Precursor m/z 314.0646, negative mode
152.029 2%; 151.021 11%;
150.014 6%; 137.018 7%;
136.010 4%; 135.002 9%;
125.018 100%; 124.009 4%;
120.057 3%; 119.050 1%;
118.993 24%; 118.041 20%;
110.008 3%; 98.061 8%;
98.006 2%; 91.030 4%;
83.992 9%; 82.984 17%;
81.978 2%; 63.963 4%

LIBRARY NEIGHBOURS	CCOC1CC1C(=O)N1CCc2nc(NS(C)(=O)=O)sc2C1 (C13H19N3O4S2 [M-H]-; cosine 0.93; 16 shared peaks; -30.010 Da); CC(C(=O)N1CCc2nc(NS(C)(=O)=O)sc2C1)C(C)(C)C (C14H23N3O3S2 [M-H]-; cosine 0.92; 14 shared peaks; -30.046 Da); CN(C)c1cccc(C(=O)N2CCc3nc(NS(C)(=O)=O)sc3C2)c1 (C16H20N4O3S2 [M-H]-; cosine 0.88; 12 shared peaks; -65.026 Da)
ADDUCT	[M-H]-
NEUTRAL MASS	315.0711
FORMULA	C12H17N3O3S2
SMILES	CS(=O)(=O)Nc1nc2c(s1)CN(C(=O)CC1CC1)CC2
INSTRUMENT	Bruker timsTOF Pro 2
COLLISION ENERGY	60 eV
CCS	177.7
